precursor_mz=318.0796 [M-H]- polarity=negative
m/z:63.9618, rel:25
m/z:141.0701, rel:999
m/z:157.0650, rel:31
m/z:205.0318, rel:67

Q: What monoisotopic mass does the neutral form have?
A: 319.0878
Q: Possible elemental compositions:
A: C11H18ClN5O2S (-0.3 ppm), C9H11F6N5O (+0.3 ppm), C11H24Cl2NO3P (-0.7 ppm), C17H18FNS2 (+1.3 ppm), C16H17NO4S (-3.0 ppm); 29 CHNOPSFCl formulas within 5 ppm
Q: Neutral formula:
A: C16H17NO4S
Q: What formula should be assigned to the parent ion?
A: C16H16NO4S-
Q: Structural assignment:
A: Cc1ccc(S(=O)(=O)N2CCCC2C(=O)O)c2ccccc12
Q: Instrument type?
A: Orbitrap ID-X
Q: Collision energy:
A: NCE 60
